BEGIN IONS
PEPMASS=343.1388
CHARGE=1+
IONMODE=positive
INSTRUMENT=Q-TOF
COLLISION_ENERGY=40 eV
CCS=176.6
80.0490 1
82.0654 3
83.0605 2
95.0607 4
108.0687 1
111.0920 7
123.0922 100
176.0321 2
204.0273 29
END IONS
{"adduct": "[M+H]+", "formula": "C15H17F3N4O2", "name": "N-[(3-ethyl-1-methyl-1H-pyrazol-4-yl)methyl]-2-(2,2,2-trifluoroethoxy)pyridine-3-carboxamide", "smiles": "CCc1nn(C)cc1CNC(=O)c1cccnc1OCC(F)(F)F"}
